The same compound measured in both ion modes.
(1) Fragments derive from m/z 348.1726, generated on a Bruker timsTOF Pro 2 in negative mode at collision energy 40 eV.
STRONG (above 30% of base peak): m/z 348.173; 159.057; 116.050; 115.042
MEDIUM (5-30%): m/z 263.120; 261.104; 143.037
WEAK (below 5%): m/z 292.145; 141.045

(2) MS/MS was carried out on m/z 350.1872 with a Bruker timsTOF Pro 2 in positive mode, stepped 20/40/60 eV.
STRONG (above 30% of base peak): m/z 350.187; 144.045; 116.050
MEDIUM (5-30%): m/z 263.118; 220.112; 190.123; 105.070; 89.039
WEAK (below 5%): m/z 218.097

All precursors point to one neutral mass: 349.1799 from 348.1726 as [M-H]-; 349.1799 from 350.1872 as [M+H]+.
{"formula": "C21H23N3O2", "fragments": "from the [M+H]+ precursor, 263.118 C17H15N2O+; 190.123 C12H16NO+; 144.045 C9H6NO+; 116.050 C8H6N+; 105.070 C8H9+", "smiles": "O=C(NCc1ccccc1CN1CCC(O)C1)c1cccc2[nH]ccc12"}
